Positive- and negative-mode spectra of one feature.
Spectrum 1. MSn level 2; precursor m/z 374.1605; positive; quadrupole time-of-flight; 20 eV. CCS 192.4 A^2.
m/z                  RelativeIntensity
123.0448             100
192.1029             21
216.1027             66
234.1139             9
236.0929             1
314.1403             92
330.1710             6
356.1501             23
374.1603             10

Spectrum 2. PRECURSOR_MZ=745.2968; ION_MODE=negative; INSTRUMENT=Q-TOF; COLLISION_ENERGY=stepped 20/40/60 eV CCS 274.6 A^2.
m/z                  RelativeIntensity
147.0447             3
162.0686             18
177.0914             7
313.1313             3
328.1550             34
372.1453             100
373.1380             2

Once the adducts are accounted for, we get 373.1532 from 374.1605 as [M+H]+; 373.1520 from 745.2968 as [2M-H]-.
So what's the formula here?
C20H23NO6
What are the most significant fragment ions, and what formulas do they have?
from the [M+H]+ precursor, 356.1501 C20H22NO5+; 314.1403 C18H20NO4+; 216.1027 C13H14NO2+; 192.1029 C11H14NO2+; 123.0448 C7H7O2+
Connectivity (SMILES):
COc1cc2c(cc1OC)C(CC(=O)O)N(C(=O)c1cc(C)oc1C)CC2
